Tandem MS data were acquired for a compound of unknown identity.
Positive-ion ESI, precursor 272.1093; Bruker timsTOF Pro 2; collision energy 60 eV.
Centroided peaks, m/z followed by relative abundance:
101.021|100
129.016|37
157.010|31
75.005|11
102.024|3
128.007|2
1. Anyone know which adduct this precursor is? [M+H]+
2. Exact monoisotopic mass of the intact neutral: 271.1020
3. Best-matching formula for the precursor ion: C13H16F2NO3+
4. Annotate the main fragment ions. 157.010 C7H3F2O2+; 129.016 C6H3F2O+; 101.021 C5H3F2+
5. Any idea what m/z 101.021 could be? C5H3F2+
6. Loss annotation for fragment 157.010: C6H13NO
7. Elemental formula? C13H15F2NO3
8. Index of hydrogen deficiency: 6
9. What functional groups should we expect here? amide; phenol; benzene ring; aryl fluoride
10. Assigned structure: CC1CCOCCN1C(=O)c1cc(F)c(O)c(F)c1
